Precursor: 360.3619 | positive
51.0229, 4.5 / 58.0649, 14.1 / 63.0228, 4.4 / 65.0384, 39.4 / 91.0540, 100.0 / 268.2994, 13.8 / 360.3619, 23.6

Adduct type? [M]+
Composition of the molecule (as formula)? C25H46N+
Annotated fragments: 268.2994 C18H38N+; 91.0540 C7H7+; 58.0649 C3H8N+
Anything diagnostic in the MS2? 91.0540 = benzyl/tropylium; 58.0649 = dimethyliminium
Class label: Phenylmethylamines
Which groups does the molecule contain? quaternary ammonium; benzene ring; long alkyl chain
So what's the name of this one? Cetalkonium
Give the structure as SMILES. c1ccccc1C[N+](C)(C)CCCCCCCCCCCCCCCC
Instrument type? Orbitrap ID-X, MSn scans merged into one pseudo-MS2
CE: stepped or merged NCE 20/40/45/60
